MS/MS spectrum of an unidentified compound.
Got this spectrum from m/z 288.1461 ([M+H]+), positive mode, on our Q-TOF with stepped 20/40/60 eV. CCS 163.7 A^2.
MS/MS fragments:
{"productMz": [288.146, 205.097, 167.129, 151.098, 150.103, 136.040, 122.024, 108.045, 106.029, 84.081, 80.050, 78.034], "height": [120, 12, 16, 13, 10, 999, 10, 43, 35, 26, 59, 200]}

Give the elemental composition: C14H17N5O2. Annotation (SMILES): COc1ncccc1C(=O)N1CCCCC1c1nc[nH]n1.
